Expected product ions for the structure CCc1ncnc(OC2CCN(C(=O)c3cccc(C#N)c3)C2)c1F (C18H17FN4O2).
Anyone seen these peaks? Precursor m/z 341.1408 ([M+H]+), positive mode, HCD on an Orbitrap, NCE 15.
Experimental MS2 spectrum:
peakList = [(130.029,20),(143.061,100),(199.087,68),(341.141,21)]
